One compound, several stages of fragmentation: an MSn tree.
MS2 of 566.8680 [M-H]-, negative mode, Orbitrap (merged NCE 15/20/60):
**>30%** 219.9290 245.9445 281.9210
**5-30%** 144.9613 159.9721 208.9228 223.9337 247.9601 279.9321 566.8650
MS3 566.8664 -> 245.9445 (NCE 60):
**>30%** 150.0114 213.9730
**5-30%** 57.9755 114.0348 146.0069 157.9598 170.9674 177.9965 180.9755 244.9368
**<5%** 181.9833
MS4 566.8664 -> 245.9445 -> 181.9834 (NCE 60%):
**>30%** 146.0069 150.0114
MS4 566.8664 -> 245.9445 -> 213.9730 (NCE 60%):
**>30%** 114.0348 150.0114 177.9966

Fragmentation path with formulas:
C16H15Cl4N2O4S4- -(C8H10Cl3NO2S2)-> C8H5ClNO2S2- -(O2S)-> C8H5ClNS-
C16H15Cl4N2O4S4- -(C8H10Cl3NO2S2)-> C8H5ClNO2S2- -(S)-> C8H5ClNO2S-
1. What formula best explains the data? C16H16Cl4N2O4S4
2. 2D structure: O=S(=O)(NCCSSCCNS(=O)(=O)c1cc(Cl)ccc1Cl)c1cc(Cl)ccc1Cl
3. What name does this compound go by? KC7f2
